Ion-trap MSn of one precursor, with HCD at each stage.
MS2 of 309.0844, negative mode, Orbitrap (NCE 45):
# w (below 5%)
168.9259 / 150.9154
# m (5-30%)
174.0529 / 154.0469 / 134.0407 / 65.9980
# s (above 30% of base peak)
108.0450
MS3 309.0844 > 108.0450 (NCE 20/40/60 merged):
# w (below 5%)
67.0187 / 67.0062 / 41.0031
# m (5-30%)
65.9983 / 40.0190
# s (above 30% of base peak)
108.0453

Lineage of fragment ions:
C15H12F3N2O2- -(C9H6F3NO)-> C6H6NO-
1. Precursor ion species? [M-H]-
2. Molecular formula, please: C15H13F3N2O2
3. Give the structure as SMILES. Cc1cc(NC(=O)C(C#N)=C(O)C2CC2)ccc1C(F)(F)F
4. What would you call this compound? Laflunimus
